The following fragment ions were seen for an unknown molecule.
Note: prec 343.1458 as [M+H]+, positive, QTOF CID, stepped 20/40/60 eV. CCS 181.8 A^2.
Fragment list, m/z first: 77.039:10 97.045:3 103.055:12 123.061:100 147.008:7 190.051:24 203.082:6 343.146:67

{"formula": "C19H19FN2O3", "smiles": "Cc1ccc(F)c(CN(C)C(=O)c2ccc3c(c2)C(=O)NCCO3)c1"}
